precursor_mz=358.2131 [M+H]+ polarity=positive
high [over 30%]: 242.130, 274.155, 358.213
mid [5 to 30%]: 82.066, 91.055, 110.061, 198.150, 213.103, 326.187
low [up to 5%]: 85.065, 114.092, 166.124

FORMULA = C20H27N3O3
SMILES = CCC(C)C(=O)N1CCC(OC)(c2nc(Cc3ccccc3)no2)CC1
INSTRUMENT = Bruker timsTOF Pro 2
COLLISION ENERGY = stepped 20/40/60 eV
CCS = 187.3
